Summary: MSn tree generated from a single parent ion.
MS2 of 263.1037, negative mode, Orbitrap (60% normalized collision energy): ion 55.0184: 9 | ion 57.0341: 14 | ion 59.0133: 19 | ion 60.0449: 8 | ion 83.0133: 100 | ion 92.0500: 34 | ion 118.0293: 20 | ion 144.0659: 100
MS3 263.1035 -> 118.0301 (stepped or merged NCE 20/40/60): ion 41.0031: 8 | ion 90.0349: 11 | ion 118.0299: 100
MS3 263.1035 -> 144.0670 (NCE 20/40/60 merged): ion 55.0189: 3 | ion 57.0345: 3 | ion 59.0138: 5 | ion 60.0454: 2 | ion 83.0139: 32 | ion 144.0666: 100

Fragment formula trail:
C13H15N2O4- -(C6H11NO3)-> C7H4NO-
C13H15N2O4- -(C7H5NO)-> C6H10NO3-
Question: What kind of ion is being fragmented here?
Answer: [M-H]-
Question: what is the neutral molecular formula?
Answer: C13H16N2O4
Question: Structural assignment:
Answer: O=C(O)CC1COCCN1C(=O)Cc1ccncc1
